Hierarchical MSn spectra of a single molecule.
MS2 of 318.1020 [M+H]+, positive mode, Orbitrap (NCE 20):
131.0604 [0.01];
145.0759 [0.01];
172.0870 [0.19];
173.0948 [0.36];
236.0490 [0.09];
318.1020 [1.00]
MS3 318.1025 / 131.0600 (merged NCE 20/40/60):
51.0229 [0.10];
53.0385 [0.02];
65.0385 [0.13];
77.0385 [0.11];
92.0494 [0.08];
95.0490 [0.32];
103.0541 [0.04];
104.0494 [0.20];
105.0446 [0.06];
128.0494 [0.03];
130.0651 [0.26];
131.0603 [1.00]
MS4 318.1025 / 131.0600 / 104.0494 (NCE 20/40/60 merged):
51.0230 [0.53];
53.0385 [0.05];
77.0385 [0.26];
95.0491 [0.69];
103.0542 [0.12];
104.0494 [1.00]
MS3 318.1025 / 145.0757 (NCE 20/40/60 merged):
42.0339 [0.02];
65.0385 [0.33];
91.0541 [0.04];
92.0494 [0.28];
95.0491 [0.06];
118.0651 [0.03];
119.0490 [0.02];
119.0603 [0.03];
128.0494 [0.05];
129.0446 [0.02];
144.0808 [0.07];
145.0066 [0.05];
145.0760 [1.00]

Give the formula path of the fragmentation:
C14H16N5O2S+, minus C5H7N3O2S gives C9H9N2+
1. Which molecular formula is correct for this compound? C14H15N5O2S
2. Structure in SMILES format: Cc1cc(NS(=O)(=O)c2cnn(C)c2)n(-c2ccccc2)n1
